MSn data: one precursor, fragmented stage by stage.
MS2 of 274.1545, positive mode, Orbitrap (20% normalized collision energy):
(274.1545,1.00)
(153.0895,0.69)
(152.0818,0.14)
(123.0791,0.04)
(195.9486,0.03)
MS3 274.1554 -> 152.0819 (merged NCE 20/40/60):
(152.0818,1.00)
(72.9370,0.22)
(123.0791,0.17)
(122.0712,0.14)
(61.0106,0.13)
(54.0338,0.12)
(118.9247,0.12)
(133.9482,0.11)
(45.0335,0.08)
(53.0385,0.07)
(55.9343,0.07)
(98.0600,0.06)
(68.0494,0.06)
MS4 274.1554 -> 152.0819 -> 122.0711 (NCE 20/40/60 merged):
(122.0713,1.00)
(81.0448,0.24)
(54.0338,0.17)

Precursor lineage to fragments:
C15H20N3O2+ -(C8H10O)-> C7H10N3O+ -(CH2O)-> C6H8N3+
Note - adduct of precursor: [M+H]+
Provide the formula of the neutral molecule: C15H19N3O2
Give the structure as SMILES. CCc1ccccc1OCc1nnc2n1CCOCC2
